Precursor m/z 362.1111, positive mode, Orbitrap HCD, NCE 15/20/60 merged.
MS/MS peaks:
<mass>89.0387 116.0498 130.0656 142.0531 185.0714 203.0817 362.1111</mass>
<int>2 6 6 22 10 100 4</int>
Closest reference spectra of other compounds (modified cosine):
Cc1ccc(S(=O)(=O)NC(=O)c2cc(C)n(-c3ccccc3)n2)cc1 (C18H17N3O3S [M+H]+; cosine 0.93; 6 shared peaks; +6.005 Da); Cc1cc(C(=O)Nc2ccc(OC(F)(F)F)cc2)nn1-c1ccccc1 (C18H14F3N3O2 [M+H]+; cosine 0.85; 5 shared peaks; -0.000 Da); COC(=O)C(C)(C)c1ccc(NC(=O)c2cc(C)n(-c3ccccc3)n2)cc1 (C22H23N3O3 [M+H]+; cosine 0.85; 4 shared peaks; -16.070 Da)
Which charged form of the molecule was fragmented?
[M+H]+
Candidate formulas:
C18H14F3N3O2 (0.0 ppm), C11H11F4N9O (+4.3 ppm), C15H16ClN7O2 (-4.4 ppm); 49 CHNOPSFCl formulas within 5 ppm
Deduce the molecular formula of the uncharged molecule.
C18H14F3N3O2
Label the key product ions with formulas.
185.0714 C11H9N2O+, 142.0531 C9H6N2+
Q: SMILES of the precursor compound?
Cc1cc(C(=O)Nc2ccc(OC(F)F)c(F)c2)nn1-c1ccccc1
